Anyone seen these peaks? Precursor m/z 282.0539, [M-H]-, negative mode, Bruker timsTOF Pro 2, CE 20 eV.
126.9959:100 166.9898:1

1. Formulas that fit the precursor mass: C13H14ClNO4 (+0.1 ppm), C11H10FN3O5 (+2.6 ppm), C14H9N3O4 (+6.6 ppm); 36 CHNOPSFCl formulas within 10 ppm
2. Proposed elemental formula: C13H14ClNO4
3. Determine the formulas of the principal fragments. 126.9959 C6H4ClO-
4. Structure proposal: O=C(O)CN(C(=O)COc1ccccc1Cl)C1CC1
